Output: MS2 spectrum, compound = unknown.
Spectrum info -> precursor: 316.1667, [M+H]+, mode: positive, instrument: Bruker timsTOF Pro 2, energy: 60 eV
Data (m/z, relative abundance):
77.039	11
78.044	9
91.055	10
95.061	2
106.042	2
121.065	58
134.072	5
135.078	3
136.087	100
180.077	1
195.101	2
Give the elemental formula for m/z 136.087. C7H10N3+. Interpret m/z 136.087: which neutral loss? C10H12O3. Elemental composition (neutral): C17H21N3O3. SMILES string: COC(=O)C1CCc2nnc(CCc3ccc(OC)cc3)n2C1.
